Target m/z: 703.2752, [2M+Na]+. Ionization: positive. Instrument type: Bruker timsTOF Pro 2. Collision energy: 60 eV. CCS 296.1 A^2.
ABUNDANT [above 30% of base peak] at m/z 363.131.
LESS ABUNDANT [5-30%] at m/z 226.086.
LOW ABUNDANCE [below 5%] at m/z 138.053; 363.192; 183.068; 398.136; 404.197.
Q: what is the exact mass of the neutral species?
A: 340.1423
Q: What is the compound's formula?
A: C19H20N2O4
Q: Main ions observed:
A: 363.131 C19H20N2NaO4+; 226.086 C14H12NO2+; 138.053 C5H9NNaO2+
Q: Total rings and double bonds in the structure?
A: 11
Q: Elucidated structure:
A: COc1cccc(Nc2ccccc2C(=O)N2CCC(C(=O)O)C2)c1
